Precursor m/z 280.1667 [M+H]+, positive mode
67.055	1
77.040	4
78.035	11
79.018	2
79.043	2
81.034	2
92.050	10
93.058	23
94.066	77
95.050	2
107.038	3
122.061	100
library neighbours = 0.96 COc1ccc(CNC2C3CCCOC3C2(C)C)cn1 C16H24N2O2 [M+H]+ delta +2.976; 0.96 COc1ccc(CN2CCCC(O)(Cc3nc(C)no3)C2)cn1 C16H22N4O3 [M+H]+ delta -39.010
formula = C14H21N3O3
fragments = 122.061 C7H8NO+, 94.066 C6H8N+, 93.058 C6H7N+
smiles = O=C(N)CC1(O)CCCN(Cc2ccc(OC)nc2)C1
instrument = Bruker timsTOF Pro 2
collision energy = 60 eV
